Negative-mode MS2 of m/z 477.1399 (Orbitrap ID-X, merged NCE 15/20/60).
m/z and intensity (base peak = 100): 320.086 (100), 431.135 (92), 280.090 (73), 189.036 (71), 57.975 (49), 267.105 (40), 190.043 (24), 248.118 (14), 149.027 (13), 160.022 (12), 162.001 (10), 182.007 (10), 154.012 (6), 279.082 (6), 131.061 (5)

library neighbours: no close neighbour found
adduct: [M+HCOO]-
formula: C24H21FN4OS
fragments: 431.135 C24H20FN4OS-, 320.086 C18H14N3OS-, 280.090 C16H14N3S-, 248.118 C16H14N3-, 57.975 CNS-
smiles: O=C(CSc1nnc(Cc2ccccc2)n1Cc1ccccc1)Nc1ccc(F)cc1
